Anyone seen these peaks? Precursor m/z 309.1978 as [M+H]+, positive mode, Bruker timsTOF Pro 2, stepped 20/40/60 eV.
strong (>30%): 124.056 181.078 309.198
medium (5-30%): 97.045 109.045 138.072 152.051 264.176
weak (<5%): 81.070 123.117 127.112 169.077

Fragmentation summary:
181.078 C9H10FN2O+, 152.051 C8H7FNO+, 124.056 C7H7FN+, 109.045 C7H6F+, 97.045 C6H6F+
What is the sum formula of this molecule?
C17H25FN2O2
RDB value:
6
Functional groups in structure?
amide, secondary amine, benzene ring, aryl fluoride
Propose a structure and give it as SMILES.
CC(C)(C)C1OCCC1CNC(C(N)=O)c1ccc(F)cc1
What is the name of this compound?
2-({[(2S,3R)-2-tert-butyloxolan-3-yl]methyl}amino)-2-(4-fluorophenyl)acetamide
